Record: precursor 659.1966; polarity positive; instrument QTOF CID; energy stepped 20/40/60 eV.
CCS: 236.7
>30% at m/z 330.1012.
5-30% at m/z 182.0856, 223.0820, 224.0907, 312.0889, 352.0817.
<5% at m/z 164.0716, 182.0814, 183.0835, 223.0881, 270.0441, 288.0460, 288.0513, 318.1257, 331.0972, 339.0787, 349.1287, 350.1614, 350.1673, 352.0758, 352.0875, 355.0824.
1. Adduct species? [2M+H]+
2. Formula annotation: C14H19NO6S
3. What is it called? 2-{3-methyl-4-[2-(propane-2-sulfonyl)acetamido]phenoxy}acetic acid
4. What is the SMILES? Cc1cc(OCC(=O)O)ccc1NC(=O)CS(=O)(=O)C(C)C
